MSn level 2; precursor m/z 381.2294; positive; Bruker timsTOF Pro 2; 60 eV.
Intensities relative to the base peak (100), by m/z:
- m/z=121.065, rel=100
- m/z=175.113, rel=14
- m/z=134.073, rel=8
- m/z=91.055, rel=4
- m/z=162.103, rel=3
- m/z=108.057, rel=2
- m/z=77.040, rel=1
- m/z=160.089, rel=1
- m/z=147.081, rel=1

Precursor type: [M+H]+. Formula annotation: C22H28N4O2. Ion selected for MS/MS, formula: C22H29N4O2+. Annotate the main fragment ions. 175.113 C12H15O+; 134.073 C7H8N3+; 121.065 C8H9O+. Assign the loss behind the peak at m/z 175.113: C10H14N4O. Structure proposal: COc1ccc(C2(C(=O)NC3CCCN(c4ncccn4)C3)CCCC2)cc1.
